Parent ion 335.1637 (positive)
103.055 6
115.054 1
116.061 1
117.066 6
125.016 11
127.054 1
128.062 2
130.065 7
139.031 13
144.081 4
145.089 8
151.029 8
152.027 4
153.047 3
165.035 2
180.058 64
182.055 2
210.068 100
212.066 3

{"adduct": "[M+H]+", "candidate_formulas": "C17H23ClN4O (+1.2 ppm), C22H22O3 (-1.4 ppm), C19H23FO4 (-4.8 ppm), C10H20ClFN10 (+5.8 ppm), C14H26F4O2S (-7.6 ppm); 48 CHNOPSFCl formulas within 10 ppm", "formula": "C17H23ClN4O", "fragments": "210.068 C11H13ClNO+; 180.058 C10H11ClN+; 145.089 C10H11N+; 139.031 C8H8Cl+; 125.016 C7H6Cl+", "rdbe": "8", "smiles": "CC(C)Cn1ncnc1CN1CCOC(c2cccc(Cl)c2)C1", "instrument": "Bruker timsTOF Pro 2", "collision_energy": "40 eV", "ccs": "184.9"}
